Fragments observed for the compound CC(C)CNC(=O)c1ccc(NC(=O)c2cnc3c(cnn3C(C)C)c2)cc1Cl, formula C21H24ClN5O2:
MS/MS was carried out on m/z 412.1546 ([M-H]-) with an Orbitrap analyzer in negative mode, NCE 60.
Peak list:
41.9981 [35] / 76.0186 [4] / 107.0611 [9] / 116.0137 [19] / 118.0406 [23] / 126.0110 [22] / 151.9901 [33] / 159.0194 [12] / 160.0873 [100] / 277.1088 [5] / 312.0787 [5] / 368.0905 [4]
